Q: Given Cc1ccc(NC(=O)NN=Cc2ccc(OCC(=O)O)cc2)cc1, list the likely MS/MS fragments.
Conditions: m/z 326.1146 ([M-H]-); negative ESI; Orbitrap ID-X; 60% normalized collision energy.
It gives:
93.0340[2.2%](C6H5O-) 106.0418[6.8%] 108.0448[2.9%] 118.0291[100.0%](C7H4NO-)
119.0369[8.5%](C7H5NO-) 135.0556[44.9%](C7H7N2O-)
